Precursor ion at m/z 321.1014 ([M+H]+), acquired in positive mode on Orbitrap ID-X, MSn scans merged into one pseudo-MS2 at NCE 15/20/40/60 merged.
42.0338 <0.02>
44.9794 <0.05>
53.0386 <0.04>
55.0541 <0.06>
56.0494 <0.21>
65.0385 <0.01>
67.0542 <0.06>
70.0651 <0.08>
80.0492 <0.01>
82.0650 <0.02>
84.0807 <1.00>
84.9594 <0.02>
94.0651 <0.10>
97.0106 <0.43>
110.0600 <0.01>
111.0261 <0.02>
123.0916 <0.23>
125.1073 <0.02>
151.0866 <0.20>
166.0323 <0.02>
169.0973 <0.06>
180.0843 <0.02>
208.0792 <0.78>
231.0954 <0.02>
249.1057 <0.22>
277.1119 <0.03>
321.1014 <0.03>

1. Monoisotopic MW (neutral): 320.0943
2. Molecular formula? C14H16N4O3S
3. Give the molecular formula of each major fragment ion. 208.0792 C11H14NOS+, 97.0106 C5H5S+, 84.0807 C5H10N+
4. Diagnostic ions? 84.0807 = tetrahydropyridinium (piperidine type)
5. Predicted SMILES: O=C(O)c1cn(C2CCCN(C(=O)Cc3ccsc3)C2)nn1
